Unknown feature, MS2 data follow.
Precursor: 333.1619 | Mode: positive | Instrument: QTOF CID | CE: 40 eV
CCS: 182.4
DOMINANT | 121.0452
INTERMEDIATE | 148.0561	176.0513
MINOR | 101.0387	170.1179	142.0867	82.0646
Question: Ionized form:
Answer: [M+H]+
Question: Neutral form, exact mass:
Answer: 332.1536
Question: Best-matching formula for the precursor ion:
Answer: C18H22FN2O3+
Question: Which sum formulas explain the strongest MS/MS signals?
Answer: 176.0513 C10H7FNO+; 170.1179 C9H16NO2+; 148.0561 C9H7FN+
Question: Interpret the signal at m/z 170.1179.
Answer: C9H16NO2+
Question: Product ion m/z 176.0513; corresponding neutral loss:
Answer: C8H15NO2
Question: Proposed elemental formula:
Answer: C18H21FN2O3
Question: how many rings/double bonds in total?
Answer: 9
Question: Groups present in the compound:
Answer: ester, tertiary amine, benzene ring, piperidine, aryl fluoride
Question: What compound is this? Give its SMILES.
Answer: CCOC(=O)C1CCN(Cc2coc(-c3ccc(F)cc3)n2)CC1
